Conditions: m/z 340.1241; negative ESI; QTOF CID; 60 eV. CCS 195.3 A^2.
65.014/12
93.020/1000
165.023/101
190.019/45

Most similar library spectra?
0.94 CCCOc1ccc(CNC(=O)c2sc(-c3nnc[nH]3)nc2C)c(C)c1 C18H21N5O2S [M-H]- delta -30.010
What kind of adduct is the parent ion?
[M-H]-
MONOISOTOPIC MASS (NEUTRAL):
341.1310
Composition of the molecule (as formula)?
C17H19N5OS
Which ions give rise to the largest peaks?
190.019 C7H4N5S-, 165.023 C6H5N4S-
Give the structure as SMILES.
N(C(=O)c1sc(-c2nnc[nH]2)nc1C)C(C)c1cc(C)ccc1C
